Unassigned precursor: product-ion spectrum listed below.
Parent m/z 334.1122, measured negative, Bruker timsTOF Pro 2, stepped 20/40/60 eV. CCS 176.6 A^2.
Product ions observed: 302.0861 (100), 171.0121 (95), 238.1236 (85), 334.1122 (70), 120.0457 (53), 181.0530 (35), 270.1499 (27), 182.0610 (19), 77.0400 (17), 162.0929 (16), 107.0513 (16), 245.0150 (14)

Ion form [M-H]-; neutral M computed as 334.1122 + 1.0073 = 335.1195.
Formula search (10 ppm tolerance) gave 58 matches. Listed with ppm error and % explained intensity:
C7H17ClF3N9O -0.6 ppm, 66%
C17H21NO4S +1.0 ppm, 89%
C16H19FN3O2P -1.2 ppm, 84%
C15H23F2NOS2 +1.7 ppm, 69%
C11H22N5O3PS +4.1 ppm, 56%
Consensus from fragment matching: C17H21NO4S (+1.0 ppm error, RDBE 8).
Fragment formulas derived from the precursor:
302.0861 C16H16NO3S-, loss of methanol (CH4O)
245.0150 C12H7NO3S-, loss of C5H13O
171.0121 C7H7O3S-, loss of C10H13NO
162.0929 C10H12NO-, loss of C7H8O3S
120.0457 C7H6NO-, loss of C10H14O3S
107.0513 C7H7O-, loss of C10H13NO3S
77.0400 C6H5-, loss of C11H15NO4S
Cleavage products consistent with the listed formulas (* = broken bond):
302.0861 *c1ccccc1S(=O)(=O)N(CC(C)C)c1cccc(O)c1
245.0150 *c1ccccc1S(=O)(=O)N(*)c1cccc(O)c1
171.0121 *S(=O)(=O)c1ccccc1OC
162.0929 *N(CC(C)C)c1cccc(O)c1
Conclusion: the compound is COc1ccccc1S(=O)(=O)N(CC(C)C)c1cccc(O)c1, formula C17H21NO4S.
